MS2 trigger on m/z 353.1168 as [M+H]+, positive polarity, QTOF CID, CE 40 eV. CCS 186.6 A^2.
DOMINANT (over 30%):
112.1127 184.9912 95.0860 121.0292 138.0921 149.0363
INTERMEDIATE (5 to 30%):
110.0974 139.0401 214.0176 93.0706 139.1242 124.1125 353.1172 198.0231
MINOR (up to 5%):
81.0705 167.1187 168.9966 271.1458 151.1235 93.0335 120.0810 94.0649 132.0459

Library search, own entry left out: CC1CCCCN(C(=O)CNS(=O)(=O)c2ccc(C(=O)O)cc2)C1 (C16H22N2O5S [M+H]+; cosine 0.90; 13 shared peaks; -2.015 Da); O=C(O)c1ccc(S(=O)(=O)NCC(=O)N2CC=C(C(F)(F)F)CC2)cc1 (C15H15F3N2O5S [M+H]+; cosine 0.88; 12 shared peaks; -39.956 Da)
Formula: C16H20N2O5S
Structure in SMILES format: O=C(O)c1ccc(S(=O)(=O)NCC(=O)N2CC3CCCC3C2)cc1
Q: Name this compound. 4-[(2-{octahydrocyclopenta[c]pyrrol-2-yl}-2-oxoethyl)sulfamoyl]benzoic acid
